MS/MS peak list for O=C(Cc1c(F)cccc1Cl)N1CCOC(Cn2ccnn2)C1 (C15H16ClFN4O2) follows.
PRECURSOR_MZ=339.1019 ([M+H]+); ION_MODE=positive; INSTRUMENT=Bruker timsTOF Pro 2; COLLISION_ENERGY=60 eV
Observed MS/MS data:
# S, over 30%
143.007
# M, 5 to 30%
107.030	108.037
# W, up to 5%
98.061	100.077	116.991
CCS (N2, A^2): 171.0
